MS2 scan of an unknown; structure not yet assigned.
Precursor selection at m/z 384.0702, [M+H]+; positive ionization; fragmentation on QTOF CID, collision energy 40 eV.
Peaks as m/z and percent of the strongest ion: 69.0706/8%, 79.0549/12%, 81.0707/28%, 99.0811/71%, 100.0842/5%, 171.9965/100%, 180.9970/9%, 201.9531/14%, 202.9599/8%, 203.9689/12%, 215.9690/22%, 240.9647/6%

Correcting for [M+H]+, the parent compound comes out at 384.0702 - 1.0073 = 383.0629 Da.
165 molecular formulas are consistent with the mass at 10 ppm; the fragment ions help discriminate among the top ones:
C13H14N5O7P -0.4 ppm, 98%
C16H13N7OS2 +1.6 ppm, 98%
C15H15ClFN5O2S +2.7 ppm, 98%
Peak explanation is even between C15H15ClFN5O2S and C13H14N5O7P. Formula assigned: C15H15ClFN5O2S (+2.7 ppm, RDBE 10).
Peak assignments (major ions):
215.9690 C8H4ClFNOS+, loss of C7H12N4O
203.9689 C7H4ClFNOS+, loss of C8H12N4O
201.9531 C7H2ClFNOS+, loss of C8H14N4O
99.0811 C6H11O+, loss of C9H5ClFN5OS
81.0707 C6H9+, loss of C9H7ClFN5O2S
69.0706 C5H9+, loss of C10H7ClFN5O2S
Substructures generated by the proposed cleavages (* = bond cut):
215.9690 *CSc1nc2cc(F)cc(Cl)c2o1
203.9689 *Sc1nc2cc(F)cc(Cl)c2o1
201.9531 *Sc1nc2cc(F)cc(Cl)c2o1
99.0811 *CC1CCOCC1
Result: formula C15H15ClFN5O2S, SMILES n1nnc(CSc2nc3cc(F)cc(Cl)c3o2)n1CC1CCOCC1
Caveat: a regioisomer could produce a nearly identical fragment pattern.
